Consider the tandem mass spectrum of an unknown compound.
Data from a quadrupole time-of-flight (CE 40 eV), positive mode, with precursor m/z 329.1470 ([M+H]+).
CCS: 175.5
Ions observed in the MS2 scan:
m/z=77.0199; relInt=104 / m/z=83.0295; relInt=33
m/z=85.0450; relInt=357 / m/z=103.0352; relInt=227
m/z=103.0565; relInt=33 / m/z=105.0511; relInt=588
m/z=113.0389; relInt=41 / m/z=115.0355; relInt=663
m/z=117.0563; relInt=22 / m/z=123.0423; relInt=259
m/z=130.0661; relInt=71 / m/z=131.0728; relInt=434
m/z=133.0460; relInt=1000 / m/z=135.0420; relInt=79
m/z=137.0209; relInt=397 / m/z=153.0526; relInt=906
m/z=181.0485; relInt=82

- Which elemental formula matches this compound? C16H19F3N2O2
- Identify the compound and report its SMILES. NC1c2ccccc2CC1NC(=O)C1(C(F)(F)F)CCOCC1
- Chemical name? N-[(1R,2R)-1-amino-2,3-dihydro-1H-inden-2-yl]-4-(trifluoromethyl)oxane-4-carboxamide
